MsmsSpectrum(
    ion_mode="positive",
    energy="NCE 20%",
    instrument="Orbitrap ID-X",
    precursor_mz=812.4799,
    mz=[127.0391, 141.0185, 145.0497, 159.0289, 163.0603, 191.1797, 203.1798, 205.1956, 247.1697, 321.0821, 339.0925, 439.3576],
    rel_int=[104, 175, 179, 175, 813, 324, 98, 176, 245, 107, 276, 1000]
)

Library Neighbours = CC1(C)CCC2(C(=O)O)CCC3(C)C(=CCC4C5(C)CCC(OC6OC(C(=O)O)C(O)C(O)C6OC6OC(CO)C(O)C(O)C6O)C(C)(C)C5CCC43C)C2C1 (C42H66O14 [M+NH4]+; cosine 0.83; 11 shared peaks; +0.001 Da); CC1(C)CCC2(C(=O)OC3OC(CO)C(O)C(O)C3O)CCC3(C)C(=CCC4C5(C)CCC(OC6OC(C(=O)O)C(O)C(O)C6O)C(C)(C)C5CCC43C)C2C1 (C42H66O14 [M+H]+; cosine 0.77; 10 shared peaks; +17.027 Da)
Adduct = [M+NH4]+
Formula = C42H66O14
Class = Prenol lipids / Terpene glycosides
Np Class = Terpenoids; Triterpenoids; Oleanane triterpenoids
Smiles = CC1(C)CCC2(C(=O)O)CCC3(C)C(=CCC4C5(C)CCC(OC6OC(C(=O)O)C(O)C(OC7OC(CO)C(O)C(O)C7O)C6O)C(C)(C)C5CCC43C)C2C1
Name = Calenduloside G
Main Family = Araliaceae
